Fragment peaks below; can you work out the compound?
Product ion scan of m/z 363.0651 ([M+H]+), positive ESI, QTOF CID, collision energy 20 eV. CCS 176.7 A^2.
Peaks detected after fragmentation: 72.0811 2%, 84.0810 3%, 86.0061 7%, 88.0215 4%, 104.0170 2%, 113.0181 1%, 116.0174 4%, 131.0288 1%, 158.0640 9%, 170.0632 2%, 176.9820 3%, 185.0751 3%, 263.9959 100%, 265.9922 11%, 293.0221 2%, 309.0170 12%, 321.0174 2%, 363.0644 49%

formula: C14H16F2N2O3S2
smiles: O=C(NCC1CC1)C1CSCN1S(=O)(=O)c1cc(F)cc(F)c1
